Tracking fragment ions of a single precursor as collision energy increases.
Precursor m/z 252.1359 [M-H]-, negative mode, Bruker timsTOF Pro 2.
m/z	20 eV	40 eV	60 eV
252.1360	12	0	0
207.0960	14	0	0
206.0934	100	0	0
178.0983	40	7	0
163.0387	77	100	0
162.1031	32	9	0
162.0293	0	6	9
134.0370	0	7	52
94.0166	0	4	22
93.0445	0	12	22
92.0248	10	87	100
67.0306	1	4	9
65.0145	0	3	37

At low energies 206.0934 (C10H12N3O2-) dominates the spectrum; 92.0248 (C4H2N3-) does so at high energies.
1. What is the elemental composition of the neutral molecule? C12H19N3O3
2. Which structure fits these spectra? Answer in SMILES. CCOC(=O)C(C)(NC(=O)c1cc[nH]n1)C(C)C
